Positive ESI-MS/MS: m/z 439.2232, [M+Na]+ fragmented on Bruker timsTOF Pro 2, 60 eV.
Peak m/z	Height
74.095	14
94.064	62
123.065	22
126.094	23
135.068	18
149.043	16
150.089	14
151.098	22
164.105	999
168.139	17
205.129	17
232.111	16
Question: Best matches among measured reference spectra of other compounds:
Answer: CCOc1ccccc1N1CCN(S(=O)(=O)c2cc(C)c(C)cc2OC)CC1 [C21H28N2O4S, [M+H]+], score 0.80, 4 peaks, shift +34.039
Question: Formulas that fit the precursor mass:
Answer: C21H29FN6O2 (+0.9 ppm), C20H33F5O3 (-2.4 ppm), C16H27F3N10 (-7.8 ppm); 82 CHNOPSFCl formulas within 10 ppm
Question: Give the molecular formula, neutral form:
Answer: C21H29FN6O2
Question: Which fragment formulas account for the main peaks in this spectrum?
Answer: 164.105 C8H15NNaO+; 94.064 C6H8N+
Question: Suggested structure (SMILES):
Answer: Cc1nnnn1C(Cc1ccc(F)cc1)C(=O)N1CCC(C(=O)N(C)C(C)C)CC1
